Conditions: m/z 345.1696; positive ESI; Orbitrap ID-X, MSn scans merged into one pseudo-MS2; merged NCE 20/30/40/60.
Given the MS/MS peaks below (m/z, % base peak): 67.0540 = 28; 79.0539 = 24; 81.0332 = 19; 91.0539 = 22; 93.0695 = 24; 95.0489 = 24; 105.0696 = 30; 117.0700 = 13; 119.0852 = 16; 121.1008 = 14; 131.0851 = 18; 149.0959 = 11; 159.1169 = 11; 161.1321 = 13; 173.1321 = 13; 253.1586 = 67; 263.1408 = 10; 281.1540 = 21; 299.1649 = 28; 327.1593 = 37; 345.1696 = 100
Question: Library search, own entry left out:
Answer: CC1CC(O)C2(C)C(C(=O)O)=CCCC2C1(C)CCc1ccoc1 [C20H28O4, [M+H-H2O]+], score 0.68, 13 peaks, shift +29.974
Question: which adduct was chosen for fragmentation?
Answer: [M+H-H2O]+
Question: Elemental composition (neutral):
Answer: C20H26O6
Question: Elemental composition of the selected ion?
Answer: C20H25O5+
Question: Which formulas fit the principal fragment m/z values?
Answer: 327.1593 C20H23O4+, 299.1649 C19H23O3+, 253.1586 C18H21O+, 105.0696 C8H9+, 67.0540 C5H7+
Question: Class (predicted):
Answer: Prenol lipids / Terpene lactones
Question: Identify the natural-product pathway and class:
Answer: Terpenoids > Diterpenoids
Question: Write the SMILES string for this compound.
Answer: C1(C)CC(O)C23COC(O)C2CCCC3C12CC(c1ccoc1)OC2=O
Question: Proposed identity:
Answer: Teukotschyn
Question: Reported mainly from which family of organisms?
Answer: Lamiaceae
